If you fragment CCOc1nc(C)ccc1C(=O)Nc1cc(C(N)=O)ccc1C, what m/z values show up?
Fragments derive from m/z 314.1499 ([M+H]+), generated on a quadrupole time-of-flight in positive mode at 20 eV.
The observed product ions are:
[136.040(100%)[C7H6NO2+] 164.072(83%)[C9H10NO2+] 297.122(58%) 269.092(34%)[C15H13N2O3+] 134.062(22%)[C8H8NO+] 268.109(18%)[C15H14N3O2+] 251.078(14%) 165.080(11%)[C9H11NO2+]]
Collision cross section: 181.8
